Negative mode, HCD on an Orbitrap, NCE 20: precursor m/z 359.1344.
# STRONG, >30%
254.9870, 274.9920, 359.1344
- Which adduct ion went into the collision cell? [M+Cl]-
- Neutral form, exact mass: 324.1649
- Formulas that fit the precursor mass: C17H22F2N2O2 (+0.2 ppm), C18H26FO2P (-1.4 ppm), C7H20F4N8O2 (+1.4 ppm), C11H24N4O7 (+1.5 ppm), C13H29N2O3PS (+4.2 ppm); 18 CHNOPSFCl formulas within 5 ppm
- Formula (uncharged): C17H22F2N2O2
- Any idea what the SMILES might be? O=C(NCC1CCOc2ccccc21)NC1CCC(F)(F)CC1
